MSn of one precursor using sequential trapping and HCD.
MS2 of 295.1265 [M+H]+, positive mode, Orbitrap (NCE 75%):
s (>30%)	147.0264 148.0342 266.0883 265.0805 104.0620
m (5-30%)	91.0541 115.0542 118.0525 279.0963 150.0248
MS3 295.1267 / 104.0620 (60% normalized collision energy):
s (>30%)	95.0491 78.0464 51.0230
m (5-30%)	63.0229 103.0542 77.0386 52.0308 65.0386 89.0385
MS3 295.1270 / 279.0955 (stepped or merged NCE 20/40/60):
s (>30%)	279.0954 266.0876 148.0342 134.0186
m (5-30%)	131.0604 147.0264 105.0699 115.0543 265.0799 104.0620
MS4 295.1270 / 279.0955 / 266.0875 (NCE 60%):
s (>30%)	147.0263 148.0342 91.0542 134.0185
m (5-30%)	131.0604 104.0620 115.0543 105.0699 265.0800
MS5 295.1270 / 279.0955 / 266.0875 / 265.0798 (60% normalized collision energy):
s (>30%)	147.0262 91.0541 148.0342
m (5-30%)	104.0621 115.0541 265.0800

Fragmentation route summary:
C18H19N2S+, minus C10H11N2S gives C8H8+
C18H19N2S+, minus CH4 gives C17H15N2S+, minus CH gives C16H14N2S+, minus H gives C16H13N2S+
Assigned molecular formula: C18H18N2S. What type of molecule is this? Thiazoles. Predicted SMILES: CCCc1cc(-c2nc(-c3ccc(C)cc3)cs2)ccn1. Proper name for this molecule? Fatostatin.
